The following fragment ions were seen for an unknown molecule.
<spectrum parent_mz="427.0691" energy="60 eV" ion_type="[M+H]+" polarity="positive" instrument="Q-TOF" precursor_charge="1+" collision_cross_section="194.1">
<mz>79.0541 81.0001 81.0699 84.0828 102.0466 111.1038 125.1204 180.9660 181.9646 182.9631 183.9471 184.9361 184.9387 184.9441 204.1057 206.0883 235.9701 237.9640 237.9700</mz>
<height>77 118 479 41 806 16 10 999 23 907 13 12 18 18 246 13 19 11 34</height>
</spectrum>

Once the [M+H]+ adduct is accounted for, M = 427.0691 - 1.0073 = 426.0618 Da.
Elemental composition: C18H23BrN2O3S, +1.3 ppm, RDBE 8.
Fragment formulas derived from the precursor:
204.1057 C9H18NO2S+, loss of C9H6BrNO
81.0699 C6H9+, loss of C12H15BrN2O3S
81.0001 CH5O2S+, loss of C17H19BrN2O
79.0541 C6H7+, loss of C12H17BrN2O3S
Substructures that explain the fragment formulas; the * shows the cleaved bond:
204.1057 *CN(C)C1CCCCC1S(C)(=O)=O
81.0699 *C1CCCCC1*
81.0001 *S(C)(=O)=O
Solution: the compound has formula C18H23BrN2O3S and SMILES CN(Cc1ncc(-c2cccc(Br)c2)o1)C1CCCCC1S(C)(=O)=O.
